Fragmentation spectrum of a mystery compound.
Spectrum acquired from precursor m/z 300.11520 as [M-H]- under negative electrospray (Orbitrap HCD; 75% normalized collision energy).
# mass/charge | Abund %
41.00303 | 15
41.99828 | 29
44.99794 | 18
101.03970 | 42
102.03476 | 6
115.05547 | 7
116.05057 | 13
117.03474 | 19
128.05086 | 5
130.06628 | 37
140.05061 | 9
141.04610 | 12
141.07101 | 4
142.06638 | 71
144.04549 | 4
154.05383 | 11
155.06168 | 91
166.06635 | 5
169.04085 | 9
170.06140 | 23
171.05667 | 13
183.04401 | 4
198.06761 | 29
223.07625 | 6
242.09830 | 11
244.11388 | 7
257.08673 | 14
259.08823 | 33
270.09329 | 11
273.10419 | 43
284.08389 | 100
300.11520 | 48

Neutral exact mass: 301.1215
Give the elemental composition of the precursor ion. C19H14N3O-
Which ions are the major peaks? 284.08389 C18H10N3O-; 223.07625 C13H9N3O-; 41.99828 CNO-
Deduce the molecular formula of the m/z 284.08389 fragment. C18H10N3O-
The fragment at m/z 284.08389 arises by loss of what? CH4
Do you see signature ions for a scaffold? 41.99828 = cyanate
MolecularFormula: C19H15N3O
Double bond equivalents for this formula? 14
Predicted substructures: benzene ring; pyrazole; pyrimidine
Translate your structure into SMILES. Cc1[nH]n2c(=O)cc(-c3ccccc3)nc2c1-c1ccccc1
What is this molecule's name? 2-methyl-3,5-diphenylpyrazolo[1,5-a]pyrimidin-7-ol
